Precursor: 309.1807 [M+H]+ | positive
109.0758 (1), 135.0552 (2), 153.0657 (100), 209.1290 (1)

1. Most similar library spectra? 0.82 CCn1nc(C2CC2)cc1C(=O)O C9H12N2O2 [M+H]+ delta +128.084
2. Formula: C16H24N2O4
3. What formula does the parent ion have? C16H25N2O4+
4. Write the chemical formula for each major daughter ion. 153.0657 C7H9N2O2+
5. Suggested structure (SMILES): Cc1cccc(N(C(=O)OC(C)(C)C)C(=O)OC(C)(C)C)n1
6. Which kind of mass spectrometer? Orbitrap ID-X
7. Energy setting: NCE 20
